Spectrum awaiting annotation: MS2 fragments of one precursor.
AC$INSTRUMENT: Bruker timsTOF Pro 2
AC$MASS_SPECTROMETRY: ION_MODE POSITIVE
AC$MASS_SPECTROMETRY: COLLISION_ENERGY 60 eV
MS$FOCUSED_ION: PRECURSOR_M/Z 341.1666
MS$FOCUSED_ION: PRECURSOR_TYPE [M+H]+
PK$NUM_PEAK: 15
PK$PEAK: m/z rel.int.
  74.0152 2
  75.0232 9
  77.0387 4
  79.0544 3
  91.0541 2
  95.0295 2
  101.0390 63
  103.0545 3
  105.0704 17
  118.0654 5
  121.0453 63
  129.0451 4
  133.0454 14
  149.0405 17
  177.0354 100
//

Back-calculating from [M+H]+, 341.1666 - 1.0073 yields a neutral mass of 340.1593 Da.
Formula: C20H21FN2O2, +1.8 ppm, RDBE 11 (one of 45 candidates at 10 ppm).
Formulas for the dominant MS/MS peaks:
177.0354 C10H6FO2+, loss of C10H16N2
149.0405 C9H6FO+, loss of C11H16N2O
133.0454 C9H6F+, loss of C11H16N2O2
121.0453 C8H6F+, loss of C12H16N2O2
105.0704 C8H9+, loss of C12H13FN2O2
101.0390 C8H5+, loss of C12H17FN2O2
75.0232 C6H3+, loss of C14H19FN2O2
Solution: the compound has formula C20H21FN2O2 and SMILES c1cc(F)cc2c(C)c(C(=O)NCc3ccccc3CN(C)C)oc12.
